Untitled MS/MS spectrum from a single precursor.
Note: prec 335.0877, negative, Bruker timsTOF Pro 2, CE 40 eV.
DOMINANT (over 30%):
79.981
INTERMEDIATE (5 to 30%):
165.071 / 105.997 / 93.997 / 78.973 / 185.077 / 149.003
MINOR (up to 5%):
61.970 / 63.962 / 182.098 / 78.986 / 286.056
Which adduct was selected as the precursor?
[M-H]-
What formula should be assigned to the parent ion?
C16H16FN2O3S-
What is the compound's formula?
C16H17FN2O3S
Predicted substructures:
amide, sulfonamide, benzene ring, aryl fluoride
Identify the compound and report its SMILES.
Cc1ccc(-c2ccc(C(=O)NCCS(N)(=O)=O)c(F)c2)cc1
